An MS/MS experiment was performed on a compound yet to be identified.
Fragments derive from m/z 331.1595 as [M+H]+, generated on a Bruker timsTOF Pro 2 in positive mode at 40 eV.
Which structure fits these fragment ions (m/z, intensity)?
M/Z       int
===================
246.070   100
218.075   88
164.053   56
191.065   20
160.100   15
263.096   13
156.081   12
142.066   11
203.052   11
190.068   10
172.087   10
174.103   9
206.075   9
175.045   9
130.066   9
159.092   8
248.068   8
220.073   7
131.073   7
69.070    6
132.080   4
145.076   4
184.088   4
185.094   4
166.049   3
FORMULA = C17H22N4OS
NAME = N-(1-cyclopropylethyl)-2-{[4-(2,5-dimethylphenyl)-4H-1,2,4-triazol-3-yl]sulfanyl}acetamide
SMILES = Cc1ccc(C)c(-n2cnnc2SCC(=O)NC(C)C2CC2)c1
